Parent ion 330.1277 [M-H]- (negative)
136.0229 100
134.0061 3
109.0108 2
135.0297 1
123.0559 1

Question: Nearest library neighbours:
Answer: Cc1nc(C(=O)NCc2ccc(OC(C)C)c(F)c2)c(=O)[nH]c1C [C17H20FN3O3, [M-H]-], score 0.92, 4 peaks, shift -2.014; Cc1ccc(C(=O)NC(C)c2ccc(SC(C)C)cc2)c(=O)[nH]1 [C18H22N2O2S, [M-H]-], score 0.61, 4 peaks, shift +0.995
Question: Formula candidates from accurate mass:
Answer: C14H25ClF3NS (+0.4 ppm), C17H21N3O2S (-1.4 ppm), C10H18FN9OS (+3.2 ppm), C11H27Cl2N5S (-4.4 ppm); 54 CHNOPSFCl formulas within 10 ppm
Question: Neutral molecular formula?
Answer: C17H21N3O2S
Question: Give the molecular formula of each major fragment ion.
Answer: 136.0229 C7H6NS-
Question: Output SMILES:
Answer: C(Cc1c(C)nc(=O)[nH]c1C)C(=O)NCc1ccc(SC)cc1
Question: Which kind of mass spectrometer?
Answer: Bruker timsTOF Pro 2
Question: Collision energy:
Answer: 60 eV
Question: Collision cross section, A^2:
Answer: 174.8
